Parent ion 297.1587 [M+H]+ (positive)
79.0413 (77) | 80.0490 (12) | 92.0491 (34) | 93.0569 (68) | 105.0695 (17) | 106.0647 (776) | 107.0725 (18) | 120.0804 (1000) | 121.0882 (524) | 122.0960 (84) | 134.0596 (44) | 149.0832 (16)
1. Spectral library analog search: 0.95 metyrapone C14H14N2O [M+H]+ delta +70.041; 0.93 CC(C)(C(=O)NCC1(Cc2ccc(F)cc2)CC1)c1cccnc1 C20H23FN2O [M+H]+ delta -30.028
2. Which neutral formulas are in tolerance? C13H20F4N2O (+0.8 ppm), C10H24N4O4S (-1.4 ppm), C18H20N2O2 (-3.6 ppm), C10H22ClFN6O (-4.5 ppm); 13 CHNOPSFCl formulas within 5 ppm
3. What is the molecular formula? C18H20N2O2
4. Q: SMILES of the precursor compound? COc1ccc2c(c1)CCN2C(=O)C(C)(C)c1cccnc1
5. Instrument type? Orbitrap ID-X
6. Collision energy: 60% (normalized)
